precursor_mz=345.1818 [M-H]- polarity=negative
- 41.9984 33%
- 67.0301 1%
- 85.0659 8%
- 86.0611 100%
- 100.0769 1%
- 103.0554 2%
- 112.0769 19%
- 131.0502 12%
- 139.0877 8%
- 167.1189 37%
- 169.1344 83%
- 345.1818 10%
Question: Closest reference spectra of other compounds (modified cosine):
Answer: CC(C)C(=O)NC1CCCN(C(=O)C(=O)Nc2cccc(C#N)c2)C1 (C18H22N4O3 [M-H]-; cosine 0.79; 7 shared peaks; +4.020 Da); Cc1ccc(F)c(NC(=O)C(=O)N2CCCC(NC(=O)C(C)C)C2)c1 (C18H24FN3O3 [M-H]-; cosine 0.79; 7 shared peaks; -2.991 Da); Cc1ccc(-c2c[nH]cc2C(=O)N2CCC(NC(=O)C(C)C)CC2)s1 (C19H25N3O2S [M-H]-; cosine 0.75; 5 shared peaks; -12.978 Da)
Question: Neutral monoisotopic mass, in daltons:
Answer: 346.1893
Question: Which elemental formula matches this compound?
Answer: C19H26N2O4
Question: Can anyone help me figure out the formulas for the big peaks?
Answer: 169.1344 C9H17N2O-; 167.1189 C9H15N2O-; 139.0877 C7H11N2O-; 131.0502 C9H7O-; 112.0769 C6H10NO-; 86.0611 C4H8NO-; 85.0659 C5H9O-; 41.9984 CNO-
Question: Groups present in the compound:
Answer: carboxylic acid, amide, benzene ring, piperidine
Question: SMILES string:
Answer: CC(C)C(=O)NC1CCCN(C(=O)CCc2ccccc2C(=O)O)C1
Question: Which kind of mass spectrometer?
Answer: Orbitrap ID-X, MSn scans merged into one pseudo-MS2
Question: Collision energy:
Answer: merged NCE 20/40/45/60
